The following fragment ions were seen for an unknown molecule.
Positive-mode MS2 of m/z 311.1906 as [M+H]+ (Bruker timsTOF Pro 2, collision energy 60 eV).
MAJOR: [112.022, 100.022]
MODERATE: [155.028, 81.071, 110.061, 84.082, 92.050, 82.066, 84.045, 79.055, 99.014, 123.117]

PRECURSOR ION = C15H27N4OS+
FORMULA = C15H26N4OS
RDBE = 5
SMILES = C1(NC(=O)NCCc2nccs2)CC(C)(C)NC(C)(C)C1
